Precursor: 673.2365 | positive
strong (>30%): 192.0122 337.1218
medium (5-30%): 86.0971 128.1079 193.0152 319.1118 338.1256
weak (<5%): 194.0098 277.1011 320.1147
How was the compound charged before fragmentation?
[2M+H]+
What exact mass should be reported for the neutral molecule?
336.1144
From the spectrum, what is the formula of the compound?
C16H20N2O4S
Main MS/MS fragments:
337.1218 C16H21N2O4S+; 192.0122 C9H6NO2S+; 128.1079 C7H14NO+
DBE:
8
What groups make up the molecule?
carboxylic acid, amide, lactam, thioether, benzene ring
Structure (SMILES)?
CC(C)CN(CCC(=O)O)C(=O)c1ccc2c(c1)NC(=O)CS2
Putative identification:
3-[N-(2-methylpropyl)-1-(3-oxo-3,4-dihydro-2H-1,4-benzothiazin-6-yl)formamido]propanoic acid
Which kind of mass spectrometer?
Bruker timsTOF Pro 2
Which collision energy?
40 eV
Collision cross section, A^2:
242.7
